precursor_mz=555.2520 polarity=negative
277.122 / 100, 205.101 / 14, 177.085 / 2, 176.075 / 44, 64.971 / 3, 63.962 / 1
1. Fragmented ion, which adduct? [2M-H]-
2. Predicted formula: C11H22N2O4S
3. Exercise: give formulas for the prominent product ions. 277.122 C11H21N2O4S-, 205.101 C8H17N2O2S-, 176.075 C7H14NO2S-, 64.971 HO2S-
4. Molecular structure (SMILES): CCC1CCN(S(=O)(=O)N(C)C(C)C(=O)O)CC1
5. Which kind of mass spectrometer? Bruker timsTOF Pro 2
6. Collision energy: stepped 20/40/60 eV
7. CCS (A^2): 223.3
